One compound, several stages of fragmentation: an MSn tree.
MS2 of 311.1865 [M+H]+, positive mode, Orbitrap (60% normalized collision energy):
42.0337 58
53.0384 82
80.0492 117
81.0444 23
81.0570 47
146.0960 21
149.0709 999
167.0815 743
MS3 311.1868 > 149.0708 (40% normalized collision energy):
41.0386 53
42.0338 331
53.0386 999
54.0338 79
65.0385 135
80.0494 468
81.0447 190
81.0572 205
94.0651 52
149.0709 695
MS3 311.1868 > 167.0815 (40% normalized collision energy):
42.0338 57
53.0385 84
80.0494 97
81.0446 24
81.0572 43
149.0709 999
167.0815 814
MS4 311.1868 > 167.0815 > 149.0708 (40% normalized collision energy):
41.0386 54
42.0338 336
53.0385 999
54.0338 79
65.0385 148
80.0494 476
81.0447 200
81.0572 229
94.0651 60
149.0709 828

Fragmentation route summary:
C18H23N4O+ -(C10H14N2)-> C8H9N2O+
FORMULA	C18H22N4O
SMILES	Cn1nc(C(=O)N2CCC(c3ccccn3)CC2)cc1C1CC1
